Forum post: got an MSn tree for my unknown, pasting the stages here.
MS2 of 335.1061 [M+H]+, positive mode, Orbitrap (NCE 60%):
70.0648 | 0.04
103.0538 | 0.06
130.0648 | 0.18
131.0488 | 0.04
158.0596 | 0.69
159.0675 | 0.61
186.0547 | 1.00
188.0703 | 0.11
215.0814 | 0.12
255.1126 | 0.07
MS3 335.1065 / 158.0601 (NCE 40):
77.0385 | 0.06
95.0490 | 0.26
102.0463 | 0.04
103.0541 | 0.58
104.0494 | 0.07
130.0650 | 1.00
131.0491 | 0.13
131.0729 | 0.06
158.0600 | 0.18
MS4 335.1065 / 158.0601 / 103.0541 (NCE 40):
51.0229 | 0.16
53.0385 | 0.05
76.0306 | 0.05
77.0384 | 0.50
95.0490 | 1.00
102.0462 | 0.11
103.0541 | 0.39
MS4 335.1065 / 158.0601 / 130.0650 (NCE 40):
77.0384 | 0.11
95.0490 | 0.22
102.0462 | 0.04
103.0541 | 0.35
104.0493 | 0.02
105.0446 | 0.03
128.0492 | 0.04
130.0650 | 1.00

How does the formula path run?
C16H19N2O4S+, minus C6H11NO3S gives C10H8NO+, minus C2HNO gives C8H7+
C16H19N2O4S+, minus C6H11NO3S gives C10H8NO+, minus CO gives C9H8N+
Deduce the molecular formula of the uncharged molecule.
C16H18N2O4S
What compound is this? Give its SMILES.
Cc1nc(-c2ccco2)ccc1C(=O)N1CCC(S(C)(=O)=O)C1
